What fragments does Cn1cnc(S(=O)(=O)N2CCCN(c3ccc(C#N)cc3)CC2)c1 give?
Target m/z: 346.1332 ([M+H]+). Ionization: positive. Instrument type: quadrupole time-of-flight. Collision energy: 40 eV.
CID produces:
large | 145.077	157.077	159.092
medium | 82.053	83.061	95.062	129.045	131.061	145.007	147.023	171.092	172.096	174.034	188.050	200.119	346.134
Collision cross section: 172.1
